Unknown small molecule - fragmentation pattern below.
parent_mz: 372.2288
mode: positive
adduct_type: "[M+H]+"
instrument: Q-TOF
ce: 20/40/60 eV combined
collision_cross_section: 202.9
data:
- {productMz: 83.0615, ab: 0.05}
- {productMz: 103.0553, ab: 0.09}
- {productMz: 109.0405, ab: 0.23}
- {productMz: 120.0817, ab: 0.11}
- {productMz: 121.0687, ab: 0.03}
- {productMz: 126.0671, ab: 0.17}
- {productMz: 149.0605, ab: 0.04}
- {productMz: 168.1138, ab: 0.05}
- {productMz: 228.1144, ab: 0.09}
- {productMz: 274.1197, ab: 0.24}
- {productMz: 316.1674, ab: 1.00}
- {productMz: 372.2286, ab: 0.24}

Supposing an [M+H]+ ion, M works out to 372.2288 - 1.0073 = 371.2215 Da.
formula_candidates=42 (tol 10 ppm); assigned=C21H29N3O3; error=+1.7 ppm; rdbe=9
Going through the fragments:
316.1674 C17H22N3O3+, loss of butene (C4H8)
274.1197 C14H16N3O3+, loss of C7H14
228.1144 C13H14N3O+, loss of C8H16O2
126.0671 C5H8N3O+, loss of C16H22O2
120.0817 C8H10N+, loss of C13H20N2O3
109.0405 C5H5N2O+, loss of C16H25NO2
103.0553 C8H7+, loss of C13H23N3O3
This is tert-butyl 2-{[3-methyl-1-(propan-2-yl)-1H-pyrazol-4-yl]formamido}-2-phenylpropanoate (C21H29N3O3): Cc1nn(C(C)C)cc1C(=O)NC(C)(C(=O)OC(C)(C)C)c1ccccc1
